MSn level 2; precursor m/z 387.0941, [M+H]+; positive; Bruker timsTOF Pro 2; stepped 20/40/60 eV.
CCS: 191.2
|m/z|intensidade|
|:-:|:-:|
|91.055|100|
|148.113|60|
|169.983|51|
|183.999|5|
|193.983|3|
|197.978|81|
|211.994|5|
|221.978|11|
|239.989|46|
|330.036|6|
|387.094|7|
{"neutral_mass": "386.0856", "candidate_formulas": "C20H19ClN2O2S (+3.2 ppm), C16H18O11 (+5.0 ppm), C10H19FN6O5S2 (+6.7 ppm), C9H21ClF2N4O6S (+7.7 ppm), C20H16ClFN2O3 (+9.0 ppm); 186 CHNOPSFCl formulas within 10 ppm", "formula": "C20H19ClN2O2S", "fragments": "239.989 C10H7ClNO2S+; 197.978 C8H5ClNOS+; 169.983 C7H5ClNS+; 148.113 C10H14N+; 91.055 C7H7+", "smiles": "O=C1Nc2cc(Cl)ccc2SC1CC(=O)N(Cc1ccccc1)C1CC1"}
